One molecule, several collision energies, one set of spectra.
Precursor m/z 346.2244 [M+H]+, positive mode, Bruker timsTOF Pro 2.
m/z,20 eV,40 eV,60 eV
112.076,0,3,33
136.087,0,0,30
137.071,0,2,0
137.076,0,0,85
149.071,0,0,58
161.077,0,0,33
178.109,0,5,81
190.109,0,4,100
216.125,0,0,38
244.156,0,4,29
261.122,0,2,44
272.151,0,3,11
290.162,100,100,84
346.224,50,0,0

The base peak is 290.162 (C14H20N5O2+) when the collision energy is low and 190.109 (C9H12N5+) when it is high.
Formula: C18H27N5O2
Smiles: C(C)(C)(C)OC(=O)C1CCN(c2cc(CCC)nc3ncnn23)CC1
Name: tert-butyl 1-{5-propyl-[1,2,4]triazolo[1,5-a]pyrimidin-7-yl}piperidine-4-carboxylate
